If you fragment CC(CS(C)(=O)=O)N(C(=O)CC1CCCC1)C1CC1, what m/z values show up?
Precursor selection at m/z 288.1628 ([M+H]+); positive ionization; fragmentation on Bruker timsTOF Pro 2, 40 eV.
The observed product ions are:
pic 83.0858 / 100 C6H11+
pic 84.0809 / 32 C5H10N+
pic 95.0157 / 5 C2H7O2S+
pic 98.0966 / 24 C6H12N+
pic 99.1050 / 4 C6H13N+
pic 111.0804 / 11 C7H11O+
pic 121.0321 / 19 C4H9O2S+
pic 178.0900 / 87 C7H16NO2S+
pic 208.1700 / 11 C13H22NO+
